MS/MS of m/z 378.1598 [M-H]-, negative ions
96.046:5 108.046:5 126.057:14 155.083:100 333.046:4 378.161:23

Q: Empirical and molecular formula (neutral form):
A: C19H26ClN3O3
Q: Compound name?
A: N-[2-(4-chlorophenyl)-3-methylbutyl]-3-oxo-1-oxa-4,8-diazaspiro[4.5]decane-8-carboxamide
Q: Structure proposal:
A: CC(C)C(CNC(=O)N1CCC2(CC1)NC(=O)CO2)c1ccc(Cl)cc1
Q: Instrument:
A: Bruker timsTOF Pro 2
Q: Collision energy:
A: 20 eV
Q: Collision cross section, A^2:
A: 188.8
